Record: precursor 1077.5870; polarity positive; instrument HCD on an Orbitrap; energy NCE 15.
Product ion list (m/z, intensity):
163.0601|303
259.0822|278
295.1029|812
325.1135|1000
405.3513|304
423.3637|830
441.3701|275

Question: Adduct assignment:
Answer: [M+H]+
Question: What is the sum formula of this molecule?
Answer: C53H88O22
Question: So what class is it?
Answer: Prenol lipids / Terpene glycosides
Question: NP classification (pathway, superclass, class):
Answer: Terpenoids; Triterpenoids
Question: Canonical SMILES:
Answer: CC1(C)CCC2(COC3OC(CO)C(O)C(O)C3O)C(O)CC3(C)C(=CCC4C5(C)CCC(OC6OC(COC7OC(COC8OCC(O)C(O)C8O)C(O)C(O)C7O)C(O)C(O)C6O)C(C)(C)C5CCC43C)C2C1
Question: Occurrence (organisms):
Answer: Gymnema sylvestre
